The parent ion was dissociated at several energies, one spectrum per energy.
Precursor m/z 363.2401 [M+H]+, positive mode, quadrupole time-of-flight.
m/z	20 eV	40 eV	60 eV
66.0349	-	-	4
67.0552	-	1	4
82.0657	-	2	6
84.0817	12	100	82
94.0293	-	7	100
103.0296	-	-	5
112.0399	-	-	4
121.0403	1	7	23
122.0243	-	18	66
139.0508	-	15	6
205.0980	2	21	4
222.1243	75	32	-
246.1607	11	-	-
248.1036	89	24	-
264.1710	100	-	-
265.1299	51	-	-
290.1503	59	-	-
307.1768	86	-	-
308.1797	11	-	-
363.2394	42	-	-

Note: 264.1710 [C14H22N3O2+] is the top peak at low CE, replaced by 94.0293 [C5H4NO+] once the energy is high.
Fragments	307.1768 C15H23N4O3+, 290.1503 C15H20N3O3+, 265.1299 C12H17N4O3+, 264.1710 C14H22N3O2+, 248.1036 C12H14N3O3+, 246.1607 C14H20N3O+, 222.1243 C11H16N3O2+, 205.0980 C11H13N2O2+
Formula	C19H30N4O3
Smiles	O(c1cccc(C(=O)NC2CCN(C(=O)NC(C)(C)C)CC2)n1)C(C)C
Name	N-[1-(tert-butylcarbamoyl)piperidin-4-yl]-6-(propan-2-yloxy)pyridine-2-carboxamide
